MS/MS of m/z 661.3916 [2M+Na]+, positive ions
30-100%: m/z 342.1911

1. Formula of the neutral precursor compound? C16H25N5O2
2. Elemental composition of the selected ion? C32H50N10NaO4+
3. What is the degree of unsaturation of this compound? 7
4. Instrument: Bruker timsTOF Pro 2
5. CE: 20/40/60 eV combined
6. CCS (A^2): 262.3
